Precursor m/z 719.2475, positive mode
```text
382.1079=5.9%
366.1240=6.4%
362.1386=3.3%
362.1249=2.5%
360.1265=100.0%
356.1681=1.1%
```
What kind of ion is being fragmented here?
[2M+H]+
Exact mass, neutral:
359.1194
Chemical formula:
C17H15F2N5O2
Double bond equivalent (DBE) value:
12
MS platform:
Bruker timsTOF Pro 2
Which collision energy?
20 eV
Collision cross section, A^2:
251.7
